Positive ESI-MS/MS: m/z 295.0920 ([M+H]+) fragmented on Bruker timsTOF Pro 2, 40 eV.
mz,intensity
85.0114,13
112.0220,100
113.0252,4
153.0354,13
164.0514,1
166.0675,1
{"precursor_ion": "C14H16FN2O2S+", "formula": "C14H15FN2O2S", "smiles": "Cc1ncsc1CN(C)Cc1ccc(F)cc1C(=O)O"}
